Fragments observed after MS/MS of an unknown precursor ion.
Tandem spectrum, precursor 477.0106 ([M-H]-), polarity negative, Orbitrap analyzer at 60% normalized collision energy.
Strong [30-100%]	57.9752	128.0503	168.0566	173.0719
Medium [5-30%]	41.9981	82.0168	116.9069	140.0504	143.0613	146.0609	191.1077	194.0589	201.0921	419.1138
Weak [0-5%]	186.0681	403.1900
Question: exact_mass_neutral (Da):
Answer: 478.0189
Question: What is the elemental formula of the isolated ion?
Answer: C21H16Cl3N4OS-
Question: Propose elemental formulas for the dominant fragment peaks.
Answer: 173.0719 C10H9N2O-; 146.0609 C9H8NO-; 128.0503 C9H6N-; 116.9069 CCl3-; 57.9752 CNS-
Question: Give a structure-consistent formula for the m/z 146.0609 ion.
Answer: C9H8NO-
Question: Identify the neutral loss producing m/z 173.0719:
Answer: C11H7Cl3N2S
Question: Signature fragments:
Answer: 41.9981 = cyanate
Question: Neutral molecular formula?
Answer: C21H17Cl3N4OS
Question: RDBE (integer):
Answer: 14
Question: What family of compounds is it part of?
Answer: Phenylpropanoids and polyketides > Cinnamic acids and derivatives > Cinnamic acid amides
Question: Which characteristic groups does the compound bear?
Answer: amide, aniline nitrogen, benzene ring, pyridine
Question: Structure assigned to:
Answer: salubrinal
Question: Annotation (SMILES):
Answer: O=C(C=Cc1ccccc1)NC(NC(=S)Nc1cccc2cccnc12)C(Cl)(Cl)Cl
